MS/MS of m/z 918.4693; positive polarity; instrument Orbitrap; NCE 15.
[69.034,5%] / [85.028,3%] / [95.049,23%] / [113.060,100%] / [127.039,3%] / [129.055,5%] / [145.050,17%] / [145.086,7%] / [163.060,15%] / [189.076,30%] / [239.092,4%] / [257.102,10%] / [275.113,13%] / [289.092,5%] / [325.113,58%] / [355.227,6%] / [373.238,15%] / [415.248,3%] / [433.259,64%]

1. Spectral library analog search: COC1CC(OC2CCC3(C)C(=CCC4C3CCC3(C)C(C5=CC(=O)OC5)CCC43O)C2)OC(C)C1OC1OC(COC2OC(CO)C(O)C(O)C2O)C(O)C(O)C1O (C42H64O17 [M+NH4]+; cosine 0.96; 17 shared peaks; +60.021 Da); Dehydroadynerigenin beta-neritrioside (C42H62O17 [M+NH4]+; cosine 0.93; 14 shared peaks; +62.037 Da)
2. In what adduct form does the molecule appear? [M+NH4]+
3. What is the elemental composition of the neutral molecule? C44H68O19
4. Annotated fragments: 433.259 C25H37O6+; 325.113 C12H21O10+; 189.076 C8H13O5+
5. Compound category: Steroid lactones
6. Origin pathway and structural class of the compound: Terpenoids; Steroids; Cardenolides
7. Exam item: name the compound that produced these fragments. challenge-055
8. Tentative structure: COC1CC(OC2CCC3(C)C(CCC4C3CCC3(C)C(C5=CC(=O)OC5)C(OC(C)=O)CC43O)C2)OC(C)C1OC1OC(COC2OC(CO)C(O)C(O)C2O)C(O)C(O)C1O
9. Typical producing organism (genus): Nerium
